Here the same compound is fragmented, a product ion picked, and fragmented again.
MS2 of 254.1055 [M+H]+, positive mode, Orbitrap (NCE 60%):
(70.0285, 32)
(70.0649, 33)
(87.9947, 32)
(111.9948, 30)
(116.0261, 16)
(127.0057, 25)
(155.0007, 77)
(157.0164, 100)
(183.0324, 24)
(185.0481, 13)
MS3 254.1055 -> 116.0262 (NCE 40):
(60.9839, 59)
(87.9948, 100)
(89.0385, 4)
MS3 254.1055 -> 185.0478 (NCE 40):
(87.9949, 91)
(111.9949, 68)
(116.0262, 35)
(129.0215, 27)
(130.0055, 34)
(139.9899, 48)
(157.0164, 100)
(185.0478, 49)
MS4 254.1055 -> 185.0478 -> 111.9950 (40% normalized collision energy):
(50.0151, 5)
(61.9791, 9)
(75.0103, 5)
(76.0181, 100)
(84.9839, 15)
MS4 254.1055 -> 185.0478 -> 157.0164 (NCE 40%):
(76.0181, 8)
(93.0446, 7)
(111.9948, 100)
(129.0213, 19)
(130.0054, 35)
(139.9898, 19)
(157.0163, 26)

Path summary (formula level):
C12H17ClN3O+ -(C4H7N)-> C8H10ClN2O+ -(C3H7NO)-> C5H3ClN+
C12H17ClN3O+ -(C4H7N)-> C8H10ClN2O+ -(C2H4)-> C6H6ClN2O+
{"formula": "C12H16ClN3O", "smiles": "CCNc1ncc(C(=O)N2CCCC2)cc1Cl"}
